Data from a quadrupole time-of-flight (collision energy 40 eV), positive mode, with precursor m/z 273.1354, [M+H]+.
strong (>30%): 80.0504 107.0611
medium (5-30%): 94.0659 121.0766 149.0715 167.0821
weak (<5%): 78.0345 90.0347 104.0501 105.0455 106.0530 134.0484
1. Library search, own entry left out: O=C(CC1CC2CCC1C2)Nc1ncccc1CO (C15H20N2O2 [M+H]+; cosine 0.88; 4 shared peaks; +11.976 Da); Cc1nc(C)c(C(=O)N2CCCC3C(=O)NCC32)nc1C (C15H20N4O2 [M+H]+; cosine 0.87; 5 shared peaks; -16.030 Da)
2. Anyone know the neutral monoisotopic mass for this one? 272.1273
3. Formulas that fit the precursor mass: C9H19F3N4S (-0.5 ppm), C14H16N4O2 (+2.9 ppm), C9H17ClN8 (+6.1 ppm); 19 CHNOPSFCl formulas within 10 ppm
4. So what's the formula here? C14H16N4O2
5. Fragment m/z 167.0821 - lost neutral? C6H6N2
6. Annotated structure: Cn1cc(C2CC2C(=O)Nc2ncccc2CO)cn1
